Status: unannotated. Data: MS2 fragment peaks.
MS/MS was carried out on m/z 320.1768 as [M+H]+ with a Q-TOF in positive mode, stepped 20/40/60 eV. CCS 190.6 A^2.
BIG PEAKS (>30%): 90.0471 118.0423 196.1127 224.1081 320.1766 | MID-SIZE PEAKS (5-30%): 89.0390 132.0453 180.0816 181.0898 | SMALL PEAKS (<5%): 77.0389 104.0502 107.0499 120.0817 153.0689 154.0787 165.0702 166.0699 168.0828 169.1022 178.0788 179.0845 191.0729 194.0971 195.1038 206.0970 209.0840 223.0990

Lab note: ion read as [M+H]+, so M = 320.1768 - 1.0073 = 319.1695 Da.
Even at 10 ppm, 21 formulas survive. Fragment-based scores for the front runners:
C8H24F2N7O2P -0.6 ppm, 82%
C12H23ClFN7 +2.4 ppm, 80%
C20H21N3O +3.3 ppm, 100%
C10H19F2N9O +4.6 ppm, 92%
With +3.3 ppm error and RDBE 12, C20H21N3O fits the fragments better than the alternatives.
Explained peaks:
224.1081 C15H14NO+, loss of C5H8N2
196.1127 C14H14N+, loss of C6H8N2O
181.0898 C13H11N+, loss of C7H11N2O
180.0816 C13H10N+, loss of C7H12N2O
132.0453 C8H6NO+, loss of C12H16N2
90.0471 C7H6+, loss of C13H16N3O
89.0390 C7H5+, loss of C13H17N3O
Substructure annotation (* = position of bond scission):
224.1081 *Cc1ccc(C(=O)Nc2cccc(C)c2)cc1
132.0453 *C(=O)Nc1cccc(C)c1
90.0471 *c1cccc(C)c1
89.0390 *c1cccc(C)c1
Formula C20H21N3O - structure Cc1cccc(NC(=O)c2ccc(Cn3nc(C)cc3C)cc2)c1.
Heads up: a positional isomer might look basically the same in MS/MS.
